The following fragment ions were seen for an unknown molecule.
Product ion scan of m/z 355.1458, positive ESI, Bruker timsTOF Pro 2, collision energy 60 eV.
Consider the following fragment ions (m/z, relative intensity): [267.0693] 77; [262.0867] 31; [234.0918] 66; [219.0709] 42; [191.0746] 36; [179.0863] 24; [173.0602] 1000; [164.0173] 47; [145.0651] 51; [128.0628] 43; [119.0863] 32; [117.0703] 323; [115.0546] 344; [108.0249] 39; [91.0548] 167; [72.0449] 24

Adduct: [M+H]+
Formula: C20H19FN2O3
Smiles: Cc1c(C(=O)Nc2cc(C(=O)N(C)C)ccc2F)oc2c(C)cccc12
